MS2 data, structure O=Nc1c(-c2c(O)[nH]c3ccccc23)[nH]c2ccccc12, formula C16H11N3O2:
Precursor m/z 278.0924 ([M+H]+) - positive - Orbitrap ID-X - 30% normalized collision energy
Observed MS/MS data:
- (260.082, 100) C16H10N3O+
- (261.090, 52) C16H11N3O+
- (278.093, 23) C16H12N3O2+
- (233.095, 13) C15H11N3+
- (132.044, 6) C8H6NO+
- (232.087, 5) C15H10N3+
- (262.074, 4)
- (218.084, 2) C15H10N2+
- (46.065, 2)
